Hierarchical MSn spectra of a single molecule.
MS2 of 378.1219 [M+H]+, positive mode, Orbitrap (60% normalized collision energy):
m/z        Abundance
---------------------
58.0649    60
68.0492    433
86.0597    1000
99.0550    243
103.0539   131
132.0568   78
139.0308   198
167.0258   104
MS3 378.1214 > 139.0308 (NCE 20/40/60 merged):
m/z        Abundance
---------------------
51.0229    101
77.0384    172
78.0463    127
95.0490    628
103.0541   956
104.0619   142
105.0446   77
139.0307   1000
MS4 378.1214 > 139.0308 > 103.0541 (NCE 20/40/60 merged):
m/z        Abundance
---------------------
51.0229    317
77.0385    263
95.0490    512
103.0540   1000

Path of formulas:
C18H21ClN3O4+ -(C10H13N3O4)-> C8H8Cl+ -(ClH)-> C8H7+
Q: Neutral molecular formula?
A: C18H20ClN3O4
Q: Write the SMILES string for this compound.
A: CCc1nnc(C2CC(O)CN2C(=O)C2COc3ccc(Cl)cc3C2)o1
